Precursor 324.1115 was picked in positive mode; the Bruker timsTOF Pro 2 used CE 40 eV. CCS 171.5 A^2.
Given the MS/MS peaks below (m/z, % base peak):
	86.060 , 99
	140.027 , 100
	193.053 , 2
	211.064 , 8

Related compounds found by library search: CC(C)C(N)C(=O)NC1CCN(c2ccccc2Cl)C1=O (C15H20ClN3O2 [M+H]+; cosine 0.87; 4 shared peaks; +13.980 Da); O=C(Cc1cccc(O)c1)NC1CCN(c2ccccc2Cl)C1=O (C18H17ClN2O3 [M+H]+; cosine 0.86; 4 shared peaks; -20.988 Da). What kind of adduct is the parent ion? [M+H]+. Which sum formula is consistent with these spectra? C15H18ClN3O3. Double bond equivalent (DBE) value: 8. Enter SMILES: O=C(NC1CCN(c2ccccc2Cl)C1=O)C1COCCN1.
